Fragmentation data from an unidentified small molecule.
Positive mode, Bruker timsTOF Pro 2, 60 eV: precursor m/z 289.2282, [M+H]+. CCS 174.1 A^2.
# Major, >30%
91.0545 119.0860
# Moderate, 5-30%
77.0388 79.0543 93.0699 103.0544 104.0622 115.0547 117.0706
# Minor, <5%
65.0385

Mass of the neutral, [M+H]+ basis: 289.2282 - 1.0073 = 288.2209 Da
10 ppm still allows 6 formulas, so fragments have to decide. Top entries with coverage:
C18H28N2O +2.6 ppm, 100%
C16H33O2P -3.1 ppm, 0%
C17H33ClO -3.7 ppm, 0%
C11H25FN8 +8.0 ppm, 13%
Chosen: C18H28N2O. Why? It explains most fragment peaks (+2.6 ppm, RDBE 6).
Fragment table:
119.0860 C9H11+, loss of C9H18N2O
117.0706 C9H9+, loss of C9H20N2O
115.0547 C9H7+, loss of C9H22N2O
104.0622 C8H8+, loss of C10H21N2O
103.0544 C8H7+, loss of C10H22N2O
93.0699 C7H9+, loss of C11H20N2O
91.0545 C7H7+, loss of C11H22N2O; benzyl/tropylium
77.0388 C6H5+, loss of C12H24N2O; phenyl
Spectrum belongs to 3-cyclohexyl-3-{[(2,4-dimethylphenyl)methyl]amino}propanamide (C18H28N2O); structure given as Cc1ccc(CNC(CC(N)=O)C2CCCCC2)c(C)c1.
A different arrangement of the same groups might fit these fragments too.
